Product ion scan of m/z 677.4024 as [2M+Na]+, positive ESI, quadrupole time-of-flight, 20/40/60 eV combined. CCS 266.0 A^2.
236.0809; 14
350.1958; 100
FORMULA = C18H25N5O
SMILES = CCN1CCN(CCC(=O)Nc2ccn(-c3ccccc3)n2)CC1
